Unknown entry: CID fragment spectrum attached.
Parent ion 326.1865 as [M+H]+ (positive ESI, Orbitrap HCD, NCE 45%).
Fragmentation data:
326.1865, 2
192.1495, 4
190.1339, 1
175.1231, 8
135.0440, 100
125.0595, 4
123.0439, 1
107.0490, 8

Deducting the [M+H]+ adduct from the precursor gives 326.1865 - 1.0073 = 325.1792 Da.
The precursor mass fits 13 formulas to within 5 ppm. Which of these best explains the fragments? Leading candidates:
C11H25ClFN7O -0.3 ppm, 83%
C19H23N3O2 +0.6 ppm, 100%
C16H24FN3O3 -2.9 ppm, 100%
C14H24ClN7 +3.2 ppm, 21%
C17H28NO3P -4.5 ppm, 89%
Parsimony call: C19H23N3O2 (+0.6 ppm, RDBE 10) beats C16H24FN3O3, which covers the fragments equally but needs more heteroatom kinds.
Fragment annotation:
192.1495 C11H18N3+, loss of C8H6O2
175.1231 C11H15N2+, loss of C8H9NO2
135.0440 C8H7O2+, loss of C11H17N3
107.0490 C7H7O+, loss of C12H17N3O
Assign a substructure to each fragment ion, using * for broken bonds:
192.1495 *N1CCCC2c3ncn(C)c3CCC21
175.1231 *CCCC1c2ncn(C)c2CCC1*
135.0440 *C(=O)c1cc(O)ccc1C
107.0490 *c1cc(O)ccc1C
ID: Cc1ccc(O)cc1C(=O)N1CCCC2c3ncn(C)c3CCC21  FORMULA: C19H23N3O2
